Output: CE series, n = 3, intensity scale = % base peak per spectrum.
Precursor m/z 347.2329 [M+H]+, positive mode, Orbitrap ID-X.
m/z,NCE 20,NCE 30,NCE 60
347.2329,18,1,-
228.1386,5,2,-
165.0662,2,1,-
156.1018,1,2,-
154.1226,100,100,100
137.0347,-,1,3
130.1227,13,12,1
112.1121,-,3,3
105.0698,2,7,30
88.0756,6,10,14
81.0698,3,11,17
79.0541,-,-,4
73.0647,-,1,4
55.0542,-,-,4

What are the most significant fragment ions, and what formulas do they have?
154.1226 C9H16NO+; 105.0698 C8H9+; 88.0756 C4H10NO+; 81.0698 C6H9+
Which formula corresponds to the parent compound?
C20H30N2O3
Output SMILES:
COCc1cccc(CNC(=O)CC2(N3CCOCC3)CCCC2)c1
